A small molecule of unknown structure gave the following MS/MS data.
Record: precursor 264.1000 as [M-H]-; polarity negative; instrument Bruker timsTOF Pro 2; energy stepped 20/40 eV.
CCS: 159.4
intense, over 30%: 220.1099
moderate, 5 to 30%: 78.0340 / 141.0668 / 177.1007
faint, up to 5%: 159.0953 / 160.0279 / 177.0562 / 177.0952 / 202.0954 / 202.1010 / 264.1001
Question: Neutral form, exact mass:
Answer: 265.1063
Question: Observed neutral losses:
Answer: CO2 (carbon dioxide) to 220.1099
Question: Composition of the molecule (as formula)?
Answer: C12H15N3O4
Question: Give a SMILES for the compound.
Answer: CC(C)C(NC(=O)c1cccc(C(=O)O)n1)C(N)=O
